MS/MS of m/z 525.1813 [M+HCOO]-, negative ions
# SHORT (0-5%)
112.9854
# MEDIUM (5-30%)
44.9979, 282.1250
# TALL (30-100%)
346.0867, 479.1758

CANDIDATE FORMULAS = C25H28N4O4S (-0.1 ppm), C25H25F5N2O2 (-1.1 ppm), C19H29N8O3PS (+2.1 ppm), C18H33N4O7PS (+4.9 ppm); 155 CHNOPSFCl formulas within 5 ppm
FORMULA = C25H28N4O4S
PRECURSOR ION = C26H29N4O6S-
FRAGMENTS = 479.1758 C25H27N4O4S-, 346.0867 C16H16N3O4S-
NEUTRAL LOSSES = CH2O2 (formic acid from the adduct) to 479.1758
GROUPS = amide, nitrile, sulfonamide, benzene ring, piperidine
SMILES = c1ccc2c(c1)N(C(=O)C(C)NC(=O)C1CCN(S(=O)(=O)c3ccc(C#N)cc3)CC1)CCC2
NAME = 1-(4-CYANOBENZENESULFONYL)-N-[1-OXO-1-(1,2,3,4-TETRAHYDROQUINOLIN-1-YL)PROPAN-2-YL]PIPERIDINE-4-CARBOXAMIDE
INSTRUMENT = Orbitrap ID-X
COLLISION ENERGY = NCE 15%
